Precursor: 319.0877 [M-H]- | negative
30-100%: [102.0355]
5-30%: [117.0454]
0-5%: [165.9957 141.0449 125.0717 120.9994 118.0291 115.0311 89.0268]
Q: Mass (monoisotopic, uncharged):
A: 320.0943
Q: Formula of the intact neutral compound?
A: C14H16N4O3S
Q: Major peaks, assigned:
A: 102.0355 C7H4N-
Q: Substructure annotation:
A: tertiary amine, nitrile, sulfonamide, benzene ring
Q: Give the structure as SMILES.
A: CN(C)Cc1nc(CNS(=O)(=O)c2cccc(C#N)c2)co1
Q: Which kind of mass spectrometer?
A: Bruker timsTOF Pro 2
Q: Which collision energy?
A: 60 eV
Q: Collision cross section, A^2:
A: 178.8
